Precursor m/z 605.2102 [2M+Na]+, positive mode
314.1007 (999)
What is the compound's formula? C15H17NO5
Key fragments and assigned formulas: 314.1007 C15H17NNaO5+
Unsaturation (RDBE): 8
Which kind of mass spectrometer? Bruker timsTOF Pro 2
CE: 20 eV
CCS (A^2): 287.8
